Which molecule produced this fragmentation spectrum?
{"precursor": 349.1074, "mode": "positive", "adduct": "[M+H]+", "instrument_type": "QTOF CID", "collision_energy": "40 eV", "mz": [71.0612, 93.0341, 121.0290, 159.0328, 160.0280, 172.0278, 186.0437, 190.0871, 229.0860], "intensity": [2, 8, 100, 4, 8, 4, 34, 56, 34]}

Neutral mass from [M+H]+: 349.1074 - 1.0073 = 348.1001 Da.
Searched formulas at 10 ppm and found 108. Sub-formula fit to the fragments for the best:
C14H16N6O3S -1.0 ppm, 100%
C11H14F2N6O5 +2.2 ppm, 100%
C16H17ClN4O3 +3.5 ppm, 100%
Equally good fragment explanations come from C16H17ClN4O3 and C14H16N6O3S. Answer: C16H17ClN4O3, with +3.5 ppm error and RDBE 10.
Fragment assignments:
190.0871 C11H12NO2+, loss of C5H6ClN3O
186.0437 C7H9ClN3O+, loss of C9H9NO2
160.0280 C5H7ClN3O+, loss of C11H11NO2
121.0290 C7H5O2+, loss of C9H13ClN4O
93.0341 C6H5O+, loss of C10H13ClN4O2
Bond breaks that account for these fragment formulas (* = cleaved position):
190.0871 *CCN(CC*)C(=O)c1ccc(O)cc1
160.0280 *N(*)c1nc(OC)ncc1Cl
121.0290 *C(=O)c1ccc(O)cc1
93.0341 *c1ccc(O)cc1
Formula C16H17ClN4O3 - structure COc1ncc(Cl)c(N2CCN(C(=O)c3ccc(O)cc3)CC2)n1.
